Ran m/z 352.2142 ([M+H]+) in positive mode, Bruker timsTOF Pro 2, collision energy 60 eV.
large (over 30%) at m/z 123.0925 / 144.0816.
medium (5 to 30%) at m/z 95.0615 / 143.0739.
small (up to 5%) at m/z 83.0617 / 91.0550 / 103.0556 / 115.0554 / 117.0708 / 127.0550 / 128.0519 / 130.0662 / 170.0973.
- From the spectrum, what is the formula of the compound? C20H25N5O
- Canonical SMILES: Cc1cc(CC(C)NC(=O)N2CCCn3c(cc4ccccc43)C2)n[nH]1
